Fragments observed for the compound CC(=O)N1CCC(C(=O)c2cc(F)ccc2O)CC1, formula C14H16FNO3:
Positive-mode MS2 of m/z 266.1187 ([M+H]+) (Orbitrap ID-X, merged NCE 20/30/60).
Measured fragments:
266.1188	1.00 C14H17FNO3+
224.1083	0.98 C12H15FNO2+
206.0978	0.18 C12H13FNO+
80.0494	0.14 C5H6N+
177.0713	0.12 C11H10FO+
139.0191	0.09 C7H4FO2+
43.0178	0.07 C2H3O+
125.0397	0.07 C7H6FO+
56.0494	0.06 C3H6N+
163.0555	0.06 C10H8FO+
149.0398	0.05 C9H6FO+
149.0762	0.05 C10H10F+
82.0650	0.05 C5H8N+
95.0728	0.03 C6H9N+
162.0476	0.03 C10H7FO+
135.0605	0.03 C9H8F+
94.0650	0.03 C6H8N+
146.0526	0.02 C10H7F+
109.0448	0.02 C7H6F+
129.0699	0.02 C10H9+
